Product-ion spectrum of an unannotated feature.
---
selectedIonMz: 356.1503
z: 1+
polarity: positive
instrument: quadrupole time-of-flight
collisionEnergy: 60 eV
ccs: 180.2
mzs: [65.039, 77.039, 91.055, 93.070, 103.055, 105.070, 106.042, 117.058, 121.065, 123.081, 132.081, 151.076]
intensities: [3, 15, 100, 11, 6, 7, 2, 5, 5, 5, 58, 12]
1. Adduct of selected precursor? [M+H]+
2. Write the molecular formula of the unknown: C20H21NO5
3. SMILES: COc1cccc(OC)c1CC(=O)N1CCc2ccccc2C1C(=O)O
4. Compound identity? 2-[2-(2,6-dimethoxyphenyl)acetyl]-1,2,3,4-tetrahydroisoquinoline-1-carboxylic acid
